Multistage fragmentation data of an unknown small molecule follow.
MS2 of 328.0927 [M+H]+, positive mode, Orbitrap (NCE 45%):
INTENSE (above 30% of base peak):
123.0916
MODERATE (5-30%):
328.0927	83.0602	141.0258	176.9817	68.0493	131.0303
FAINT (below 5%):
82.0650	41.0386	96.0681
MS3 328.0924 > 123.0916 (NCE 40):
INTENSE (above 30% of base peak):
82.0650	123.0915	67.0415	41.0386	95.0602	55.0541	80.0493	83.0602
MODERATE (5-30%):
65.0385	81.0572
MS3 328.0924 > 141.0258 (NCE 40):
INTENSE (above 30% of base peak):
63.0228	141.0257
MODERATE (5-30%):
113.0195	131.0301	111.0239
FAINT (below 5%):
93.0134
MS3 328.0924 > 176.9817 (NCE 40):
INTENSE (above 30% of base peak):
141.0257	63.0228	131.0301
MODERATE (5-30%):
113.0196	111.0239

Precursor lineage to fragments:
C14H16F2N3O2S+ -(C7H5F2NO2S)-> C7H11N2+
C14H16F2N3O2S+ -(C8H13N3)-> C6H3F2O2S+
Question: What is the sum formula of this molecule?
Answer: C14H15F2N3O2S
Question: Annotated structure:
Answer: Cc1nccn1CC1CN(S(=O)(=O)c2cc(F)cc(F)c2)C1
